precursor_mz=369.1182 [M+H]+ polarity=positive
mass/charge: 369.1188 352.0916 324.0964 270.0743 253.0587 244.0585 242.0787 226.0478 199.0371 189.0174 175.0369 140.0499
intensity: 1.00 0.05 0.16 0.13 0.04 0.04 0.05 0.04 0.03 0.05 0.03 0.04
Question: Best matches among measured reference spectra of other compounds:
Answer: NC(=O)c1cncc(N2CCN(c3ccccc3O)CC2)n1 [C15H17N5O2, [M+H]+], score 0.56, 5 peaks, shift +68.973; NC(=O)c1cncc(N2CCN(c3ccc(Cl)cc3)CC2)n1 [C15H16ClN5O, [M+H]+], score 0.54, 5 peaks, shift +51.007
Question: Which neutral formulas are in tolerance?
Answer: C16H15F3N4O3 (+3.5 ppm), C14H24O9S (-8.6 ppm), C10H20F4N4O4S (-8.7 ppm); 126 CHNOPSFCl formulas within 10 ppm
Question: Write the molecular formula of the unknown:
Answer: C16H15F3N4O3
Question: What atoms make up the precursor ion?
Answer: C16H16F3N4O3+
Question: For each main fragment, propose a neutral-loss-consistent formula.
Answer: 352.0916 C16H13F3N3O3+, 324.0964 C15H13F3N3O2+, 189.0174 C8H4F3O2+
Question: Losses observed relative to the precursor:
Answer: H3N (ammonia) to 352.0916; CH3NO (formamide (or NH3 + CO)) to 324.0964
Question: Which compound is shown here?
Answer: 5-{2-[3-(trifluoromethoxy)phenyl]morpholin-4-yl}pyrazine-2-carboxamide
Question: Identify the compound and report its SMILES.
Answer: NC(=O)c1cnc(N2CCOC(c3cccc(OC(F)(F)F)c3)C2)cn1
Question: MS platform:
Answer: Bruker timsTOF Pro 2
Question: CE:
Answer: 20/40/60 eV combined
